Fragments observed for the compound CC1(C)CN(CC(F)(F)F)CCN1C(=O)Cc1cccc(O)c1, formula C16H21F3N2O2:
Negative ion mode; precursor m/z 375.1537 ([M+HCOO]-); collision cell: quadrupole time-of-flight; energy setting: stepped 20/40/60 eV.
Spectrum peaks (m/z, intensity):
- HIGH (above 30% of base peak): 329.149 [C16H20F3N2O2-]
- MID (5-30%): 133.029 [C8H5O2-] / 289.136 [C16H18FN2O2-] / 309.142 [C16H19F2N2O2-]
- LOW (below 5%): 107.051 [C7H7O-] / 269.133 / 289.145 / 309.149
Collision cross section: 179.5
